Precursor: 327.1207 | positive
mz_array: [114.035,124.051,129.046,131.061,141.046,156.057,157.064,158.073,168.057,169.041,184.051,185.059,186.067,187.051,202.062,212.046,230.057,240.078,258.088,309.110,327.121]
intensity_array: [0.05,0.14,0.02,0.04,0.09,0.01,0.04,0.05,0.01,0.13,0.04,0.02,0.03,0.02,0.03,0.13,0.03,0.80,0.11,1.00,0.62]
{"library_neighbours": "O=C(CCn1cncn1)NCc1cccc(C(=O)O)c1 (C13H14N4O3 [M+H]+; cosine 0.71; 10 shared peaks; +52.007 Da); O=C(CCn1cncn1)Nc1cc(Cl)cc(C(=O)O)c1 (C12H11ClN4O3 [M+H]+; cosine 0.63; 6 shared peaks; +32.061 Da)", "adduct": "[M+H]+", "formula": "C15H14N6O3", "precursor_ion": "C15H15N6O3+", "fragments": "309.110 C15H13N6O2+, 258.088 C13H12N3O3+, 240.078 C13H10N3O2+, 212.046 C11H6N3O2+, 169.041 C10H5N2O+, 158.073 C9H8N3+, 141.046 C9H5N2+, 124.051 C5H6N3O+", "neutral_losses": "H2O (water) to 309.110", "smiles": "O=C(CCn1cncn1)Nc1cccc(-n2ccc(C(=O)O)n2)c1", "instrument": "Bruker timsTOF Pro 2", "collision_energy": "20/40/60 eV combined", "ccs": "166.7"}
